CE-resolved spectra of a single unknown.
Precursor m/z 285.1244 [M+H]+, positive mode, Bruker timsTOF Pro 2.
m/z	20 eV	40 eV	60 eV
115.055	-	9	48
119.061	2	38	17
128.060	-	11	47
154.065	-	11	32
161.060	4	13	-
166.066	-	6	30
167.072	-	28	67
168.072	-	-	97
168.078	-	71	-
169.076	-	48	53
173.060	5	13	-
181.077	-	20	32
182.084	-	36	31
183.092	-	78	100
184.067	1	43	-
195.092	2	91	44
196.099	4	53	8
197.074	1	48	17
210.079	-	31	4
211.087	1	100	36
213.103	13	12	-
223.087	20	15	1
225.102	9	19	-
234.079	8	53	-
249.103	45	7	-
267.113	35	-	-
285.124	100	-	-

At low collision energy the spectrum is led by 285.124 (C16H17N2O3+); at high energy, 183.092 (C12H11N2+) takes over.
{"fragments": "267.113 C16H15N2O2+; 249.103 C16H13N2O+; 234.079 C15H10N2O+; 225.102 C14H13N2O+; 223.087 C14H11N2O+; 213.103 C13H13N2O+; 211.087 C13H11N2O+; 210.079 C13H10N2O+", "formula": "C16H16N2O3", "name": "3-{3-[2-(pyrazin-2-yl)prop-1-en-1-yl]phenoxy}propanoic acid", "smiles": "CC(=Cc1cccc(OCCC(=O)O)c1)c1cnccn1"}
